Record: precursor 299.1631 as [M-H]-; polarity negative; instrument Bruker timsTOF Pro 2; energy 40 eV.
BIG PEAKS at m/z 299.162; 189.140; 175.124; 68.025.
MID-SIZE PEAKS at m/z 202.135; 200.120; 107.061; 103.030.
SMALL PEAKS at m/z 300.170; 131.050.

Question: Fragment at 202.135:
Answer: C12H16N3-
Question: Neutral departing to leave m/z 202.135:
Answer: C3H3N3O
Question: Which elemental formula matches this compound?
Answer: C15H20N6O
Question: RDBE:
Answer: 9
Question: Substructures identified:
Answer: amide; aniline nitrogen; pyridine
Question: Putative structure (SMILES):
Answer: O=C(NCc1ccnc(N2CCCCCC2)c1)c1c[nH]nn1
